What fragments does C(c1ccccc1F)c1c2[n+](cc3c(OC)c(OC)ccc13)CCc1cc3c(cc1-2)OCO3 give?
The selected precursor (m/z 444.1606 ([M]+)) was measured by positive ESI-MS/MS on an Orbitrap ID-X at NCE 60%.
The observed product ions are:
**strong** 386.1204 400.1362 414.1155 428.1309
**medium** 412.1365
